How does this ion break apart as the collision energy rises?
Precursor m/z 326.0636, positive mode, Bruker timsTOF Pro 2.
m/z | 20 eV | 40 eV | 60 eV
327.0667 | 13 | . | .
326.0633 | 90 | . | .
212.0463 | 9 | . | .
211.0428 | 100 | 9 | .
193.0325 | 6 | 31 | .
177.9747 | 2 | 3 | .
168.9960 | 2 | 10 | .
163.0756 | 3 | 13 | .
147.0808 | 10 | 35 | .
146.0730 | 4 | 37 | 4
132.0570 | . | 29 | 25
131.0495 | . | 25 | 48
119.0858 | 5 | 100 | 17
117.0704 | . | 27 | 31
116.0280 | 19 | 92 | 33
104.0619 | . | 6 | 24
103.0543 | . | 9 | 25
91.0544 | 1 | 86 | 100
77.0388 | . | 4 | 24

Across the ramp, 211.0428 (C10H11O3S+) is the base peak at the low end and 91.0544 (C7H7+) at the high end.
Ion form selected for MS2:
[M+H]+
Product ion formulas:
211.0428 C10H11O3S+; 193.0325 C10H9O2S+; 168.9960 C7H5O3S+; 147.0808 C10H11O+; 131.0495 C9H7O+; 119.0858 C9H11+; 117.0704 C9H9+; 116.0280 C3H6N3S+
So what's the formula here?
C13H15N3O3S2
Annotated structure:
Cc1nnc(NS(=O)(=O)c2cccc3c2OC(C)(C)C3)s1
